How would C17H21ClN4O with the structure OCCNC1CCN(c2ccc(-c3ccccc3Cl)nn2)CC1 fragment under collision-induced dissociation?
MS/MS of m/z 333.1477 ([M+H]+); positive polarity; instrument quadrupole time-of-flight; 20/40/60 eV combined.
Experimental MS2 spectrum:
111.000/0.10 | 140.027/0.02 | 155.062/0.03 | 156.069/0.03 | 182.071/0.03 | 183.080/0.02 | 189.022/0.25 | 191.038/0.06 | 218.048/0.99 | 230.048/0.03 | 244.064/0.18 | 272.095/0.59 | 333.148/1.00
